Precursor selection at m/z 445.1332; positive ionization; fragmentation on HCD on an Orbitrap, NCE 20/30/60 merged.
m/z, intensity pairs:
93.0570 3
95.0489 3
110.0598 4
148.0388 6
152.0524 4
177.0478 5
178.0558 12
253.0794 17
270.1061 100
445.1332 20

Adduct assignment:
[M+H]+
Elemental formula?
C24H20N4O3S
Tentative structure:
Cc1ccc2sc(N(Cc3ccccn3)C(=O)Cn3c(=O)oc4ccccc43)nc2c1C
